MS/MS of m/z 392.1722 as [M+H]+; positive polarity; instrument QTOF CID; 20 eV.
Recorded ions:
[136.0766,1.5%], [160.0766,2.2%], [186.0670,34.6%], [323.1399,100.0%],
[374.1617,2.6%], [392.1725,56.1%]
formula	C21H21N5O3
smiles	C1(=O)C(NC(=O)c2ccccc2Cn2cncn2)CCN1c1ccccc1OC
